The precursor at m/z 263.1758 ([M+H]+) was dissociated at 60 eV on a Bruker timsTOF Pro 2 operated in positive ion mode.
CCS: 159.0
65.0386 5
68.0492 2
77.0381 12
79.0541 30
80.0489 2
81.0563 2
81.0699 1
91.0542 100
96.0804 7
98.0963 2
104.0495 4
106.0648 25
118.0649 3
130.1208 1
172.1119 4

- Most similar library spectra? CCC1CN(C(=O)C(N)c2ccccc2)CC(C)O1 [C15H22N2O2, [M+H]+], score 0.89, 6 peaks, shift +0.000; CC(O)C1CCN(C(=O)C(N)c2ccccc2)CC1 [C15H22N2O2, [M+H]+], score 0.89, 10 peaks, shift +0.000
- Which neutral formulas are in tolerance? C8H22N8S (-1.1 ppm), C15H22N2O2 (+1.5 ppm), C13H27O3P (-4.8 ppm); 7 CHNOPSFCl formulas within 10 ppm
- What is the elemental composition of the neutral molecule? C15H22N2O2
- MS2 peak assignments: 106.0648 C7H8N+, 91.0542 C7H7+, 79.0541 C6H7+
- Which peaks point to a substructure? 91.0542 = benzyl/tropylium, 77.0381 = phenyl
- 2D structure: COCC1CCCN(C(=O)C(N)c2ccccc2)C1
- Which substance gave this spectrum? 2-amino-1-[3-(methoxymethyl)piperidin-1-yl]-2-phenylethan-1-one
